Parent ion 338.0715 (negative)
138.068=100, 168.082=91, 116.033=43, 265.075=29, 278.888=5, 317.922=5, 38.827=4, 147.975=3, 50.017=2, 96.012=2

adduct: [M-H]-
formula: C15H15ClFN3O3
rdbe: 9
groups: amide; benzene ring; pyrazole; aryl fluoride; aryl chloride
smiles: O=C(Cc1ccc(F)cc1Cl)NC1COCC1Oc1cn[nH]c1
instrument: Bruker timsTOF Pro 2
collision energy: 20 eV
ccs: 179.9
